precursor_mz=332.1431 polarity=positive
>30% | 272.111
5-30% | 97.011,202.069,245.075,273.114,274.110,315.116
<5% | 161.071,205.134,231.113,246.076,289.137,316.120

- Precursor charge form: [M+H]+
- Candidate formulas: C8H23FN7O2PS (+0.8 ppm), C25H17N (-0.8 ppm), C17H21N3O2S (+1.1 ppm), C14H22FN3O3S (-2.3 ppm), C8H20F2N7O3P (+7.5 ppm); 53 CHNOPSFCl formulas within 10 ppm
- Based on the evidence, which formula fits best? C17H21N3O2S
- For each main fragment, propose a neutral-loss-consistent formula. 315.116 C17H19N2O2S+; 245.075 C13H13N2OS+; 231.113 C13H15N2O2+; 97.011 C5H5S+
- What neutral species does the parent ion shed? H3N (ammonia) to 315.116
- What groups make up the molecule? amide, urea, benzene ring, thiophene
- Substance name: N-{3-[({[(thiophen-2-yl)methyl]carbamoyl}amino)methyl]phenyl}butanamide
- Compound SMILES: N(Cc1cccc(NC(=O)CCC)c1)C(=O)NCc1cccs1
- MS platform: Bruker timsTOF Pro 2
- Collision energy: 20 eV
- CCS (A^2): 173.6
